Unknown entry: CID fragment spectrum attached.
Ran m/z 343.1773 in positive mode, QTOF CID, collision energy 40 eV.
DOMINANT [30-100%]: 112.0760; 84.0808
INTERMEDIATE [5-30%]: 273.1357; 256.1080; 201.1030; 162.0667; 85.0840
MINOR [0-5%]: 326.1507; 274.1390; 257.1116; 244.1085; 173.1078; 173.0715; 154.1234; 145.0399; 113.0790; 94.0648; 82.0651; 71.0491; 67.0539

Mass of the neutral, [M+H]+ basis: 343.1773 - 1.0073 = 342.1700 Da
Q: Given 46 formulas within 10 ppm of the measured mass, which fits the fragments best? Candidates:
C11H22N10OS +0.4 ppm, 92%
C18H22N4O3 +2.4 ppm, 92%
C12H23N8O2P +5.5 ppm, 92%
C11H19FN10O2 +6.9 ppm, 92%
Fragment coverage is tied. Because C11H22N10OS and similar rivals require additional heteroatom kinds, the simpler C18H22N4O3 is chosen (+2.4 ppm; RDBE 10).
Reading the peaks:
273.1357 C14H17N4O2+, loss of C4H6O
256.1080 C14H14N3O2+, loss of C4H9NO
201.1030 C12H13N2O+, loss of C6H10N2O2
173.0715 C10H9N2O+, loss of C8H14N2O2
162.0667 C8H8N3O+, loss of C10H15NO2
112.0760 C6H10NO+, loss of C12H13N3O2
84.0808 C5H10N+, loss of C13H13N3O3; tetrahydropyridinium (piperidine type)
Structural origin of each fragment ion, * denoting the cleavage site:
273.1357 *N1CCCC(c2nc(-c3ccc(C(N)=O)cc3)no2)C1
84.0808 *C1CCCN(*)C1
Best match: 4-[5-(1-butanoylpiperidin-3-yl)-1,2,4-oxadiazol-3-yl]benzamide (C18H22N4O3), SMILES CCCC(=O)N1CCCC(c2nc(-c3ccc(C(N)=O)cc3)no2)C1
